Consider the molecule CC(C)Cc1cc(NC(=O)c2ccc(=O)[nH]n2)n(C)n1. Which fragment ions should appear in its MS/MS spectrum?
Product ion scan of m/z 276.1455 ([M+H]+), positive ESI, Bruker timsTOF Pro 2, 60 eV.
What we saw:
mass | 122.036 | 137.059 | 124.051 | 136.051 | 97.040 | 180.114 | 96.056 | 109.040 | 69.045 | 150.067 | 83.024 | 81.045 | 95.024
relative abundance | 100 | 71 | 62 | 34 | 15 | 13 | 12 | 5 | 4 | 4 | 4 | 4 | 3
